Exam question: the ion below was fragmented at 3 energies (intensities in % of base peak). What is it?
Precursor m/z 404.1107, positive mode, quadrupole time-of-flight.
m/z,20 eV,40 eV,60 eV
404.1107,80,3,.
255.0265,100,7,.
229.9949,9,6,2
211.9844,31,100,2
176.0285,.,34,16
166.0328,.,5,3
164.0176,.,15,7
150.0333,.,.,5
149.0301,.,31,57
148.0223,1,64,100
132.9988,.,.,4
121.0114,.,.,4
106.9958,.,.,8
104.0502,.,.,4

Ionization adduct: [M+H]+. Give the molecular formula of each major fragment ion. 211.9844 C8H6NO2S2+; 149.0301 C8H7NS+; 148.0223 C8H6NS+. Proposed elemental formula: C19H21N3O3S2. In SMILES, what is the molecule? CCc1ccccc1NC(=O)CN(C)S(=O)(=O)c1ccc2nc(C)sc2c1.
